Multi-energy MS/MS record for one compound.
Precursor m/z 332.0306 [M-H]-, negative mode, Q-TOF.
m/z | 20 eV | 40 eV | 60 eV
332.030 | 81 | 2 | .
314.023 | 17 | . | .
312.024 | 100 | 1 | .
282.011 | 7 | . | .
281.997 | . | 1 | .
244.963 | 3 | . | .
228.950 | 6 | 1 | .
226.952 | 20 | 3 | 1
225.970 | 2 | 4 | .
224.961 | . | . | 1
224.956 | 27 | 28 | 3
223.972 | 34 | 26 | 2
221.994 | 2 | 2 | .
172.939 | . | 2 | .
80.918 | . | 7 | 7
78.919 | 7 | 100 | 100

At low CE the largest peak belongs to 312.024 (C13H15BrNO3-); by high CE, 78.919 (Br-) is largest.
Empirical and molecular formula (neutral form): C13H17BrFNO3. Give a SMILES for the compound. CC(CO)(CO)NC(=O)CCc1ccc(Br)cc1F.
